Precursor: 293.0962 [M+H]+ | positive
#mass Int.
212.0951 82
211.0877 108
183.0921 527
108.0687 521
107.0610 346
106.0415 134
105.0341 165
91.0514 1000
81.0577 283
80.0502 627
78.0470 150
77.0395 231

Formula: C14H16N2O3S
Fragments: 108.0687 C6H8N2+, 107.0610 C6H7N2+, 106.0415 C7H6O+, 105.0341 C7H5O+, 80.0502 C5H6N+, 78.0470 C6H6+, 77.0395 C6H5+
Smiles: c1cc(OC)c(C)cc1S(=O)(=O)Nc1ncccc1C
Instrument: Bruker timsTOF Pro 2
Collision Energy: 60 eV
Ccs: 165.7
